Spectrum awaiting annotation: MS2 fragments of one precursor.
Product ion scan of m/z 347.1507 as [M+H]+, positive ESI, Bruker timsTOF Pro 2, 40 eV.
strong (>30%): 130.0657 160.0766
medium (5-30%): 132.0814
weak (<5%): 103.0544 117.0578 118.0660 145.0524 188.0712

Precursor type [M+H]+; M(neutral) = 347.1507 - 1.0073 = 346.1434 Da.
Elemental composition C20H18N4O2 (+1.3 ppm, RDBE 14), picked from 71 formulas within 10 ppm.
Can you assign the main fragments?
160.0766 C10H10NO+, loss of C10H9N3O
132.0814 C9H10N+, loss of C11H9N3O2
130.0657 C9H8N+, loss of C11H11N3O2; indolylmethyl (quinolinium)
117.0578 C8H7N+, loss of C12H12N3O2
Which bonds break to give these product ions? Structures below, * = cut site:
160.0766 *Cc1c[nH]c2cccc(OC)c12
132.0814 *Cc1c[nH]c2cccc(*)c12
130.0657 *Cc1c[nH]c2cccc(*)c12
117.0578 *c1cccc2[nH]cc(*)c12
What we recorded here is 2-(4-methoxy-1H-indol-3-yl)-N-[3-(1H-pyrazol-4-yl)phenyl]acetamide, with formula C20H18N4O2 and SMILES COc1cccc2[nH]cc(CC(=O)Nc3cccc(-c4cn[nH]c4)c3)c12.
